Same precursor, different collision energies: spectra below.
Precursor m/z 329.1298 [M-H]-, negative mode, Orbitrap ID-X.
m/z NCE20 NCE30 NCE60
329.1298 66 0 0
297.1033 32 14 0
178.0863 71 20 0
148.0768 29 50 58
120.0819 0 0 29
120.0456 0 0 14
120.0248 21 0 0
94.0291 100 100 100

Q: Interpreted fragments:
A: 297.1033 C17H14FN2O2-; 178.0863 C10H12NO2-; 148.0768 C9H10NO-; 120.0819 C8H10N-; 120.0456 C7H6NO-; 94.0291 C5H4NO-
Q: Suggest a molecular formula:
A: C18H19FN2O3
Q: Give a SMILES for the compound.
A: COc1cc(=O)n2c(c1C(=O)NCc1ccc(F)cc1)CCCC2
